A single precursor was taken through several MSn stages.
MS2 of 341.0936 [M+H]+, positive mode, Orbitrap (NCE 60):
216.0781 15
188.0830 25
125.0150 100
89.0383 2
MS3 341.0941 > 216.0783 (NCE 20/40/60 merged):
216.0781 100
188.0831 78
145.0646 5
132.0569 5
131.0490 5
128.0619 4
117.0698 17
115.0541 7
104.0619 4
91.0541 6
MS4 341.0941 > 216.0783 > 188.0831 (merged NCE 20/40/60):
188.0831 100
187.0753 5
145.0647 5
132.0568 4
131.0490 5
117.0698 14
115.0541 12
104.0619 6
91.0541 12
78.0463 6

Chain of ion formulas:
C20H18ClO3+ -(C7H6Cl)-> C13H12O3+ -(CO)-> C12H12O2+
Question: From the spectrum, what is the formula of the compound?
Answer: C20H17ClO3
Question: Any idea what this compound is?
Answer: 3-[(2-chlorobenzyl)oxy]-7,8,9,10-tetrahydro-6H-benzo[c]chromen-6-one
Question: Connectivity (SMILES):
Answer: O=c1oc2cc(OCc3ccccc3Cl)ccc2c2c1CCCC2
